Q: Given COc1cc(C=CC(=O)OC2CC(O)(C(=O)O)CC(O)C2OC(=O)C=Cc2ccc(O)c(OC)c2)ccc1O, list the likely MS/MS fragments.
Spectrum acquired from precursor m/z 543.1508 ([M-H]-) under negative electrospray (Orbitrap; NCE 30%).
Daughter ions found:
# S >30%
193.0499 [C10H9O4-] 173.0450 [C7H9O5-]
# M 5-30%
367.1005 349.0900 155.0348 [C7H7O4-] 137.0242 [C7H5O3-]
# W <5%
191.0555 [C7H11O6-] 134.0373 [C8H6O2-]
